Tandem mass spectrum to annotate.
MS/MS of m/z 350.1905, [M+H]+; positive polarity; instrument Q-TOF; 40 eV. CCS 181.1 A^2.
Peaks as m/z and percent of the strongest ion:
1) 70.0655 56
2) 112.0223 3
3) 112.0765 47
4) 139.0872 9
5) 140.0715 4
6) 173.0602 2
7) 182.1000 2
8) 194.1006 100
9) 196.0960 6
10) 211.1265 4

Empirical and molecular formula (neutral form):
C18H27N3O2S
Substructure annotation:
amide, pyrrolidine, thiazole
2D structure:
CC(=O)N1CCCC1C(=O)NCCc1nc(C2CCCCC2)cs1
